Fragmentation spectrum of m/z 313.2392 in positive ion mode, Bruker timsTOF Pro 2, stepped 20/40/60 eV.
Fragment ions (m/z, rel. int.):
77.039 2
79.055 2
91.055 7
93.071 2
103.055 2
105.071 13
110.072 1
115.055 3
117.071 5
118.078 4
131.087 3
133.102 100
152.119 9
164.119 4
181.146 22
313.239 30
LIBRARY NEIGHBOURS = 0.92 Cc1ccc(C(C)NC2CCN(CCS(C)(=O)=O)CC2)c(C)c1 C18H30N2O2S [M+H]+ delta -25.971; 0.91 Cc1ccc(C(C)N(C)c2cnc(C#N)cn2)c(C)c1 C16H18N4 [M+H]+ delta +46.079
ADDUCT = [M+H]+
CANDIDATE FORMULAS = C19H28N4 (+1.7 ppm), C16H29FN4O (-2.0 ppm), C13H30F2N4O2 (-5.6 ppm), C18H32O4 (+6.0 ppm), C16H32N4S (-9.1 ppm); 7 CHNOPSFCl formulas within 10 ppm
FORMULA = C19H28N4
SMILES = C1CCc2nnc(CCNCc3c(C)cc(C)cc3C)n2CC1
